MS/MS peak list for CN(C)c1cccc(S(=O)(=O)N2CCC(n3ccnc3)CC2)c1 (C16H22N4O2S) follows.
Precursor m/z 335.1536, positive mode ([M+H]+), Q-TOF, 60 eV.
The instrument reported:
peak 77.0390 554 = C6H5+ | peak 79.0547 278 = C6H7+ | peak 80.0501 79 = C5H6N+ | peak 91.0548 418 = C7H7+ | peak 92.0499 94 = C6H6N+ | peak 93.0702 105 | peak 103.0550 133 = C8H7+ | peak 104.0498 367 = C7H6N+ | peak 105.0577 739 = C7H7N+ | peak 118.0658 168 = C8H8N+ | peak 119.0729 98 = C8H9N+ | peak 120.0813 999 = C8H10N+
Ion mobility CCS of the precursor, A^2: 180.4
